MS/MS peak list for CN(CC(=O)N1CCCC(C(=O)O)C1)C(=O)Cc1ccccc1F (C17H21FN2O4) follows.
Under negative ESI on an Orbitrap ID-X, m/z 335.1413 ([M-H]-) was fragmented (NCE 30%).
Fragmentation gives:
109.0454	6
128.0711	33
155.1183	15
199.1081	100
